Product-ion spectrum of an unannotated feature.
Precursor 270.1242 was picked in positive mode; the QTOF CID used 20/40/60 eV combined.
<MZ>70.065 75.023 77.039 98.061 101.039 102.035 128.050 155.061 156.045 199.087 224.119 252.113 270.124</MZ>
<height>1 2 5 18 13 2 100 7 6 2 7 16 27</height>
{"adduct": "[M+H]+", "formula": "C15H15N3O2", "smiles": "CN1CCC(NC(=O)c2nccc3ccccc23)C1=O"}
